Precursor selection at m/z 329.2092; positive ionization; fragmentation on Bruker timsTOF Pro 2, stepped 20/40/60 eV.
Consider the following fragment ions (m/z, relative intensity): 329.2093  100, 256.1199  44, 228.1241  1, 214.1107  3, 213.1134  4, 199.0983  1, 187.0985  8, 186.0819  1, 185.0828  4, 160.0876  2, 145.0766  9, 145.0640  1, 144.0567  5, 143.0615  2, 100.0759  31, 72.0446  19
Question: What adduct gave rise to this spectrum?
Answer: [M+H]+
Question: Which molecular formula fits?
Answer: C17H24N6O
Question: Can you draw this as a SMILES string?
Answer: CCN(CC)C(=O)N1CCN(c2nc(N)c3ccccc3n2)CC1
